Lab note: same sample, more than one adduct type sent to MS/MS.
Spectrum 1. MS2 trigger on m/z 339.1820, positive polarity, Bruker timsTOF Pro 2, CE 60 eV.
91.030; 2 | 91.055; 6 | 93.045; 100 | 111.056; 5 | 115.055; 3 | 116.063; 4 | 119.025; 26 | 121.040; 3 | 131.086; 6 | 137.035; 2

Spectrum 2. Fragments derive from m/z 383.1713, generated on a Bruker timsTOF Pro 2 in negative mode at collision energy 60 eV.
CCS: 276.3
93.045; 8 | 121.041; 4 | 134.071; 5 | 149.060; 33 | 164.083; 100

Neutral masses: 338.1747 from 339.1820 as [M+H]+, 338.1731 from 383.1713 as [M+HCOO]-.
Formula	C19H22N4O2
Fragments	from the [M+H]+ precursor, 131.086 C10H11+; 119.025 C6H3N2O+; 116.063 C9H8+; 93.045 C5H5N2+; 91.055 C7H7+
Smiles	c1(NC(=O)NCc2ccc(C3CC3)cc2)ccnc(C(=O)N(C)C)c1
Name	4-({[(4-cyclopropylphenyl)methyl]carbamoyl}amino)-N,N-dimethylpyridine-2-carboxamide
